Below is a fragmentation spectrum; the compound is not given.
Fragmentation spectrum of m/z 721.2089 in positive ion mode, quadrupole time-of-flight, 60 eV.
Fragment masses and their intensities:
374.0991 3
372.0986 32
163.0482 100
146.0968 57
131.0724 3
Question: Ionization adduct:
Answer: [2M+Na]+
Question: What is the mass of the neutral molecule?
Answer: 349.1096
Question: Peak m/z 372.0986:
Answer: C16H19N3NaO4S+
Question: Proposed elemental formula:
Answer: C16H19N3O4S
Question: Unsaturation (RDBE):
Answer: 9
Question: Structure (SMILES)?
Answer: S(=O)(=O)(c1[nH]ncc1C(=O)OCC)N1CCCc2cc(C)ccc21
